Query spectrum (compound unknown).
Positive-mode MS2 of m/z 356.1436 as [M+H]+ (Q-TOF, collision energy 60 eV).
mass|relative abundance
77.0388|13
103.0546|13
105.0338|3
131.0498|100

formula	C19H21N3O2S
smiles	CC(=O)NC1(c2nc(C)cs2)CCN(Cc2cc3ccccc3o2)C1
